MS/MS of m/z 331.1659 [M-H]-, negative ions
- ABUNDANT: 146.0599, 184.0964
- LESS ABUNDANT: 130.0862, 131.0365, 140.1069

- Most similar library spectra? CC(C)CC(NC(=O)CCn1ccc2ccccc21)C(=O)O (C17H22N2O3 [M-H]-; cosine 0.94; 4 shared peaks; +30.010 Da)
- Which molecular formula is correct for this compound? C18H24N2O4
- What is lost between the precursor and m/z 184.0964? C9H9NO
- Output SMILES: COc1cccc2ccn(CCC(=O)NC(CC(C)C)C(=O)O)c12
- Common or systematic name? (2S)-2-))3-(7-Methoxy-1H-indol-1-YL)propanoyl(amino-4-methylpentanoic acid
- Which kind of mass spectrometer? Orbitrap ID-X
- CE: NCE 30%
